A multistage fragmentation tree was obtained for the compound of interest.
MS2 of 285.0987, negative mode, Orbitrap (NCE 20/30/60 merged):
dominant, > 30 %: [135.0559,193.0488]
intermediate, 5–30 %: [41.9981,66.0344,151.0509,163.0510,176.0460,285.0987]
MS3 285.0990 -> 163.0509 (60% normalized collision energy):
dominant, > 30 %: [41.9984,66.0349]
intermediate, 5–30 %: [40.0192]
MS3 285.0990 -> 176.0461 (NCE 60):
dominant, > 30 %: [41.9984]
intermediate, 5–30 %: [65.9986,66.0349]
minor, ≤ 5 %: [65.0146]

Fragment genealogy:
C14H13N4O3- -(C6H6N2O)-> C8H7N2O2-
C14H13N4O3- -(C6H7NO)-> C8H6N3O2-
{"adduct": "[M-H]-", "formula": "C14H14N4O3", "smiles": "O=C(NOCc1cccnc1)c1cc(=O)[nH]c(C2CC2)n1"}
